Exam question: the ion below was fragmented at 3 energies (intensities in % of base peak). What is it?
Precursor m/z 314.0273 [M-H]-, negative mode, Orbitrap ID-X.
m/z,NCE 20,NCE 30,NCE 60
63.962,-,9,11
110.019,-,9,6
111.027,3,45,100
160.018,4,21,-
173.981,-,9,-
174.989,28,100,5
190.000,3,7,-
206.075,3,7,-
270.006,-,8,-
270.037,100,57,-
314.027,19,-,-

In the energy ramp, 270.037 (C10H12N3O2S2-) starts as the base peak and 111.027 (C6H7S-) ends as it.
Which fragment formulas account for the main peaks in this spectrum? 270.037 C10H12N3O2S2-; 174.989 C6H7O2S2-; 160.018 C4H6N3O2S-; 111.027 C6H7S-; 63.962 O2S-. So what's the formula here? C11H13N3O4S2. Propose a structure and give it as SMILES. Cc1cc(S(=O)(=O)Nc2cnn(CC(=O)O)c2)c(C)s1.
